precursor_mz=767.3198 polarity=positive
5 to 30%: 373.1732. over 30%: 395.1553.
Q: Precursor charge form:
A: [2M+Na]+
Q: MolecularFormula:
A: C18H23F3N2O3
Q: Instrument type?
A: Bruker timsTOF Pro 2
Q: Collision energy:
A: 40 eV
Q: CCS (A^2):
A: 253.1
